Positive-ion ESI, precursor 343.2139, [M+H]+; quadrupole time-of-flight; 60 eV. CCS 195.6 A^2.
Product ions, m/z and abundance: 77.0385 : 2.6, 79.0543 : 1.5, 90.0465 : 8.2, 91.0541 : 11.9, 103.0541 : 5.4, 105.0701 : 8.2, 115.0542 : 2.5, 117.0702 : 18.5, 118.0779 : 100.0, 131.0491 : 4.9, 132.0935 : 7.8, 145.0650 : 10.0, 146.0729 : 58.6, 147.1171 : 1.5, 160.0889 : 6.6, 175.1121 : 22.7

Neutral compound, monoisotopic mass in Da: 342.2056. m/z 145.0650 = C10H9O+. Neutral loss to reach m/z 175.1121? C7H12N4O. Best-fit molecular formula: C19H26N4O2. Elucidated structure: CCC(C)(C)c1ccc(C(=O)N2CCC(c3nc(=O)[nH][nH]3)CC2)cc1.
